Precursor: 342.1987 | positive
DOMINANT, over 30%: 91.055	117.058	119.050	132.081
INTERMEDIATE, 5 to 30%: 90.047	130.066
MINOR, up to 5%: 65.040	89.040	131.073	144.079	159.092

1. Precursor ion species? [M+H]+
2. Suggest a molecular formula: C20H24FN3O
3. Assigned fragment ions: 119.050 C8H7O+
4. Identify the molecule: 3-{[4-fluoro-4-(pyridin-2-yl)piperidin-1-yl]methyl}-N,N-dimethylbenzamide
5. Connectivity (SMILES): CN(C)C(=O)c1cccc(CN2CCC(F)(c3ccccn3)CC2)c1
6. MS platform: Bruker timsTOF Pro 2
7. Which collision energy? 60 eV
8. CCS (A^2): 178.9
